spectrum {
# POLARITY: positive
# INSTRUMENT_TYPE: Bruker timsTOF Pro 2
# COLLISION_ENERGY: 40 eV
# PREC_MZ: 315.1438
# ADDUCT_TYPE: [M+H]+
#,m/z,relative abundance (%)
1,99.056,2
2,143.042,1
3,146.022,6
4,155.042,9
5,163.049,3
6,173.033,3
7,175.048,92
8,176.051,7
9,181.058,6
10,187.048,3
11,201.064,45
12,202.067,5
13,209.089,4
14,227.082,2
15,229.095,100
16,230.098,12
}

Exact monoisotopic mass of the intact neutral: 314.1354
Top-ranked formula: C14H17F3N4O
Enter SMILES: c1ccc(C(F)(F)F)nc1N1CCCC(N2CCNC2=O)C1
